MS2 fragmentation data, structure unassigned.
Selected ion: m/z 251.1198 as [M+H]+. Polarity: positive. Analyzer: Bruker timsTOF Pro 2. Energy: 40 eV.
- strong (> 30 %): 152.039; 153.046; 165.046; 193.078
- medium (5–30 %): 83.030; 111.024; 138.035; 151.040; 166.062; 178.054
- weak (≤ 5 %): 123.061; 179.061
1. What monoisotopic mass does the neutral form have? 250.1118
2. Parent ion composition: C13H16FN2O2+
3. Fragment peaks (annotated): 193.078 C10H10FN2O+; 153.046 C7H6FN2O+; 152.039 C7H5FN2O+
4. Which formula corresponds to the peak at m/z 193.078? C10H10FN2O+
5. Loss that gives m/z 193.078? C3H6O
6. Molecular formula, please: C13H15FN2O2
7. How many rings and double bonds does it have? 7
8. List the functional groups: aniline nitrogen; benzene ring; morpholine; aryl fluoride
9. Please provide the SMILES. CC1CN(c2nc3cc(F)ccc3o2)C(C)CO1
10. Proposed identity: 2-(2,5-dimethylmorpholin-4-yl)-5-fluoro-1,3-benzoxazole
